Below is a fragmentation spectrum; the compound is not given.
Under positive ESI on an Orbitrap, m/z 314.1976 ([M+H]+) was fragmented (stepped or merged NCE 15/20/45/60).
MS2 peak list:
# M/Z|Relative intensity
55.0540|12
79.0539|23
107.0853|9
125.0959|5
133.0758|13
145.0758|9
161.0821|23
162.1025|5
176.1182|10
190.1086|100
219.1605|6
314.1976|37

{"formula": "C17H23N5O", "smiles": "Cc1ccc(-n2nnnc2CNC(=O)CCC2CCCC2)cc1"}
